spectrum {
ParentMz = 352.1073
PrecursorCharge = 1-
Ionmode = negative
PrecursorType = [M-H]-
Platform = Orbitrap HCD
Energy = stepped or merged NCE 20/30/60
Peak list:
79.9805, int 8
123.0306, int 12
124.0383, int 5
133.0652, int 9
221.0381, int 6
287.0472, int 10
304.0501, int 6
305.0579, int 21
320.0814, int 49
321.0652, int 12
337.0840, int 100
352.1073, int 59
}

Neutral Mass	353.1158
Precursor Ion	C14H18N5O4S-
Fragments	337.0840 C13H15N5O4S-; 321.0652 C13H13N4O4S-; 320.0814 C13H14N5O3S-; 305.0579 C14H13N2O4S-; 304.0501 C12H10N5O3S-; 133.0652 C9H9O-; 123.0306 C4H3N4O-; 79.9805 H2NO2S-
Neutral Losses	CH3 (a methyl radical) to 337.0840; CH4O (methanol) to 320.0814
Formula	C14H19N5O4S
Rdbe	8
Groups	methoxy, aniline nitrogen, sulfonamide, benzene ring, pyrimidine
Smiles	COc1cc(C(C)C)c(Oc2cnc(N)nc2N)cc1S(N)(=O)=O
Name	Gefapixant
